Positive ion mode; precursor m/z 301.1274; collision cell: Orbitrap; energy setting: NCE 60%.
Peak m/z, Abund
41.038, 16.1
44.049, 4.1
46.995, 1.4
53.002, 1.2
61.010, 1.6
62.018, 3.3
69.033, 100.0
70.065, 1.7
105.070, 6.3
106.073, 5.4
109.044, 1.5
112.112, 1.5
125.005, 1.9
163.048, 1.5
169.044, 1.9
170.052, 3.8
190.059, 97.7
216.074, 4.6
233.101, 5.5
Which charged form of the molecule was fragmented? [M+H]+. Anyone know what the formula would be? C13H15F3N4O. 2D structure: O=C(C1CC1)N1CCN(c2nccc(C(F)(F)F)n2)CC1.
